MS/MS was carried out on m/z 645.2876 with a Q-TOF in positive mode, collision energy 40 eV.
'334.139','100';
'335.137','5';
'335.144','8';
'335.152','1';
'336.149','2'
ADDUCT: [2M+Na]+
NEUTRAL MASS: 311.1481
FORMULA: C14H21N3O5
